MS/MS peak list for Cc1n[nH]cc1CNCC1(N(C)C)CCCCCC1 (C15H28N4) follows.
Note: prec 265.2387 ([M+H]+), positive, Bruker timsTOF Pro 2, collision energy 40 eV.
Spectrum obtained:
mzs = [67.054, 68.050, 81.070, 95.061, 109.102, 126.128, 154.159];
intensities = [5, 3, 4, 100, 19, 27, 9];
assignment = ["C5H7+", "C4H6N+", "C6H9+", "C5H7N2+", "C8H13+", "C8H16N+", "C10H20N+"]
